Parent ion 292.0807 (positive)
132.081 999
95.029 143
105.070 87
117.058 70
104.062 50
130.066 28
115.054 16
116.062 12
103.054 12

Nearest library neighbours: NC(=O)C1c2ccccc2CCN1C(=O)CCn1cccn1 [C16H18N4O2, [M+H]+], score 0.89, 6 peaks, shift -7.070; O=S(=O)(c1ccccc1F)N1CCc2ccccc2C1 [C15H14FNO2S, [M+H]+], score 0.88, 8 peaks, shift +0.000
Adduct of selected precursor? [M+H]+
What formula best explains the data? C15H14FNO2S
Canonical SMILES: O=S(=O)(c1cccc(F)c1)N1CCc2ccccc2C1
Which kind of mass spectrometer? Bruker timsTOF Pro 2
Collision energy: 40 eV
Collision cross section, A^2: 159.1
